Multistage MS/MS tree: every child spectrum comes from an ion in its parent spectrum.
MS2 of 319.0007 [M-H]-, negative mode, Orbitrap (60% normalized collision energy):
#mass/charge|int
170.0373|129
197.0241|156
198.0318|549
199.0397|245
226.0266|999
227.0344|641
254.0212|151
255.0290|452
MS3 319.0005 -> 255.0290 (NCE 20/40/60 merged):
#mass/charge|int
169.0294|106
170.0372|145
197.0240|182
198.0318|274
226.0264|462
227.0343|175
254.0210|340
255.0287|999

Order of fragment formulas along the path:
C15H8ClO6- -(CHClO)-> C14H7O5-
Formula: C15H9ClO6
Smiles: Oc1cc(CO)cc2c1C(=O)c1c(cc(O)c(Cl)c1O)C2=O
Name: 2-Chloro-1,3,8-trihydroxy-6-(hydroxymethyl)anthraquinone
